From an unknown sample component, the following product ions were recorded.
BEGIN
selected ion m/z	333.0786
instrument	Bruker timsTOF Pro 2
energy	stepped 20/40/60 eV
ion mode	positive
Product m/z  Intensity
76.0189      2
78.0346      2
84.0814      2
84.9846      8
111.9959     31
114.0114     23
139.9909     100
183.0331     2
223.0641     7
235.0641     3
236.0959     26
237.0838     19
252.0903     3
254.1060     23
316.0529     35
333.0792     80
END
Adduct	[M+H]+
Formula	C12H17ClN4O3S
Name	N-{[1-(3-chloropyridine-4-carbonyl)piperidin-3-yl]methyl}aminosulfonamide
Smiles	NS(=O)(=O)NCC1CCCN(C(=O)c2ccncc2Cl)C1
